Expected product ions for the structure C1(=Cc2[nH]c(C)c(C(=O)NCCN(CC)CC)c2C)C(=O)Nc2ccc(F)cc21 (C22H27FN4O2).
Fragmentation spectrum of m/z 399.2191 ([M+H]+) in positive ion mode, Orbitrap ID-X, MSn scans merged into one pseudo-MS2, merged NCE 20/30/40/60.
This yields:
100.112 0.20 [C6H14N+];
209.064 0.20 [C14H8FN+];
210.071 0.22 [C14H9FN+];
238.066 0.52 [C15H9FNO+];
255.093 0.30 [C15H12FN2O+];
283.088 1.00 [C16H12FN2O2+];
326.130 1.00 [C18H17FN3O2+];
399.219 0.26 [C22H28FN4O2+]
